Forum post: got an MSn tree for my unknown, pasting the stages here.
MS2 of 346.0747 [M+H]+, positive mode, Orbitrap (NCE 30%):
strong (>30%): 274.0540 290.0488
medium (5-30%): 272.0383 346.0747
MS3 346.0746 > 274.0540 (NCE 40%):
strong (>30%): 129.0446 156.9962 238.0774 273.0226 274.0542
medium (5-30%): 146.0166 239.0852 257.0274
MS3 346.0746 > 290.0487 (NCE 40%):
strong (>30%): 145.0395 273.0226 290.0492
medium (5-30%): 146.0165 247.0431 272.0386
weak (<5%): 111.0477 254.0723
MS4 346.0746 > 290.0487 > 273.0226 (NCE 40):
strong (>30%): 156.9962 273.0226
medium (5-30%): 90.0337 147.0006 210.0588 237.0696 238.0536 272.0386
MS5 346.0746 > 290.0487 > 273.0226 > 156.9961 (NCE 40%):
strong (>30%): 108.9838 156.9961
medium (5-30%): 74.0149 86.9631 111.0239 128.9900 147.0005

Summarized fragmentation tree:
C17H14ClFN3O2+ -(C3H4O2)-> C14H10ClFN3+
C17H14ClFN3O2+ -(C3H4O)-> C14H10ClFN3O+ -(H3N)-> C14H7ClFN2O+
Question: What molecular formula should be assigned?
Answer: C17H13ClFN3O2
Question: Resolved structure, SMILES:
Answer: CCOC(=O)c1nc(Nc2ccc(F)c(Cl)c2)c2ccccc2n1
